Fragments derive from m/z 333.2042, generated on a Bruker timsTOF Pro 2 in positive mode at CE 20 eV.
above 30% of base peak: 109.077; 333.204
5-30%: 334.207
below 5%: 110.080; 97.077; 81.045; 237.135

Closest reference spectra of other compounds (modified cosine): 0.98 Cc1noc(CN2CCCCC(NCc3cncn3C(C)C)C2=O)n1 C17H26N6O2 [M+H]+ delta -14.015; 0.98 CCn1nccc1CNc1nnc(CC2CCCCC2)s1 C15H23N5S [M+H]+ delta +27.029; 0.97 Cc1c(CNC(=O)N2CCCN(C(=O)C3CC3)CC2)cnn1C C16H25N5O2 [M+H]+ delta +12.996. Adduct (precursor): [M+H]+. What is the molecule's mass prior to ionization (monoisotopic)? 332.1961. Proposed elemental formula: C16H24N6O2. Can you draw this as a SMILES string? C(c1nc(C)no1)N1CCCCC(NCc2cncn2CC)C1=O.
